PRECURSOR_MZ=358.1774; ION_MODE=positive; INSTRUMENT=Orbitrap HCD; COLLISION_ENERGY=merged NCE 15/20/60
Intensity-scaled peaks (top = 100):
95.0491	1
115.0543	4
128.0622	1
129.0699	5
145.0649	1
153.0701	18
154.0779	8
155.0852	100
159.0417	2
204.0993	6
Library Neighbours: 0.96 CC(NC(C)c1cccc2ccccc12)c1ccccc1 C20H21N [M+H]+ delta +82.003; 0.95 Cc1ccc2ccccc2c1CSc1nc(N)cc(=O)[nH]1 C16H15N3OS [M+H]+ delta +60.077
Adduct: [M+H]+
Formula: C22H22F3N
Name: Cinacalcet
Smiles: CC(NCCCc1cccc(C(F)(F)F)c1)c1cccc2ccccc12
